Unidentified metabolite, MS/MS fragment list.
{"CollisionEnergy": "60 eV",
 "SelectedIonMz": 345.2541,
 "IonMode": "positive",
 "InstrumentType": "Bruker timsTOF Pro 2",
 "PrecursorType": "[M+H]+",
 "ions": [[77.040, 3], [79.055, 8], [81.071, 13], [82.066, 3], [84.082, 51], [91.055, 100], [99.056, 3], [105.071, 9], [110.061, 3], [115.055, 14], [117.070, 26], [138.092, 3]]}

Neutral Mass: 344.2464
Fragments: 117.070 C9H9+, 115.055 C9H7+, 91.055 C7H7+, 84.082 C5H10N+, 81.071 C6H9+
Formula: C21H32N2O2
Rdbe: 7
Smiles: COCCC(=O)N1CCC(NC2CCC(C)(c3ccccc3)C2)CC1
Name: 3-methoxy-1-{4-[(3-methyl-3-phenylcyclopentyl)amino]piperidin-1-yl}propan-1-one
